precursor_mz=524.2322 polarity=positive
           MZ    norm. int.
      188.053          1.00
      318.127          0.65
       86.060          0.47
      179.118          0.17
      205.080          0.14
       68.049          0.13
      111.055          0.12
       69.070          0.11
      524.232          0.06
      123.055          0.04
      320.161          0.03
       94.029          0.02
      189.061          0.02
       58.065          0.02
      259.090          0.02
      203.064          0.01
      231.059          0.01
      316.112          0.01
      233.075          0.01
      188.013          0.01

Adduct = [M+H]+
Neutral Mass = 523.2253
Candidate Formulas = C23H38FNO9S (-0.4 ppm), C27H33N5O4S (-0.8 ppm), C19H41Cl2FN5O4P (-1.5 ppm); 146 CHNOPSFCl formulas within 5 ppm
Formula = C27H33N5O4S
Precursor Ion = C27H34N5O4S+
Fragments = 188.053 C11H10NS+, 179.118 C10H15N2O+, 86.060 C4H8NO+
Smiles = Cc1ncsc1-c1ccc(CNC(=O)C2CC(O)CN2C(=O)C(NC(=O)C2(C#N)CC2)C(C)(C)C)cc1
Instrument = Orbitrap ID-X
Collision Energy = merged NCE 20/30/60
